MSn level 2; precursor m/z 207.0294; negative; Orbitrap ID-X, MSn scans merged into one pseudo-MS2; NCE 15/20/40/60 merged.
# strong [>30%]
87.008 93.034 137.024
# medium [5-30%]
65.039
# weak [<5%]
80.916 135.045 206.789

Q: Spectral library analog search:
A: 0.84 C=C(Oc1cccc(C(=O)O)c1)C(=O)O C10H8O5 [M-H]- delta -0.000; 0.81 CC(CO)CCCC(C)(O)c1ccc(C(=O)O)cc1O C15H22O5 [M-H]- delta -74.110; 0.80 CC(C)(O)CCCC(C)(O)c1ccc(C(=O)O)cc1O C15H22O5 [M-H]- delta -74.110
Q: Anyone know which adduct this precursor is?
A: [M-H]-
Q: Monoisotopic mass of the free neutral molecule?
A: 208.0372
Q: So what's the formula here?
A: C10H8O5
Q: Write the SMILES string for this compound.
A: O=C(C)C(=O)Oc1ccccc1C(=O)O
